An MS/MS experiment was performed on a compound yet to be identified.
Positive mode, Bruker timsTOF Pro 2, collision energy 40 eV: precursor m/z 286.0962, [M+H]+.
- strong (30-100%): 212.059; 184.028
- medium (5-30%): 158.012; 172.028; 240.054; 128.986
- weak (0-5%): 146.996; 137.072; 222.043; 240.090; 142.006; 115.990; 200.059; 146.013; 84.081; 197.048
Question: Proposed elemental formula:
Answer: C12H16ClN3O3
Question: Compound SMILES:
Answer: CCOc1nc(N2CCCC(C(=O)O)C2)ncc1Cl
Question: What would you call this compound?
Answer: 1-(5-chloro-4-ethoxypyrimidin-2-yl)piperidine-3-carboxylic acid
